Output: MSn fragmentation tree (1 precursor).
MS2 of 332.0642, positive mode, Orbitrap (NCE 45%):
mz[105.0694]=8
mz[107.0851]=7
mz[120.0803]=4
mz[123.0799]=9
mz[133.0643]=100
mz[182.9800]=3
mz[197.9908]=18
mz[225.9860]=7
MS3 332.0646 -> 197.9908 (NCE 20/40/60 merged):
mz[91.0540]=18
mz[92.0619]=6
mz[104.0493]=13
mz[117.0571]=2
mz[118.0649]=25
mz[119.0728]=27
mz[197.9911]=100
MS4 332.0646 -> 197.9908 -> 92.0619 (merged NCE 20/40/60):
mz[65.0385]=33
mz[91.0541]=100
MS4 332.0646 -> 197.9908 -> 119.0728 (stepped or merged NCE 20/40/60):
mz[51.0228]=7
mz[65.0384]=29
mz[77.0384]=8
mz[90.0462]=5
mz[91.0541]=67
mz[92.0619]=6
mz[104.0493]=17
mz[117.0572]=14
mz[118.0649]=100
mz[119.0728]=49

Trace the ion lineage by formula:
C17H19BrNO+ -(C9H10O)-> C8H9BrN+ -(CHBrN)-> C7H8+
C17H19BrNO+ -(C9H10O)-> C8H9BrN+ -(Br)-> C8H9N+
1. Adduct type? [M+H]+
2. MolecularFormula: C17H18BrNO
3. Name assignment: N-(4-bromo-2,6-dimethylphenyl)-3,5-dimethylbenzamide
4. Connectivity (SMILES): Cc1cc(C)cc(C(=O)Nc2c(C)cc(Br)cc2C)c1
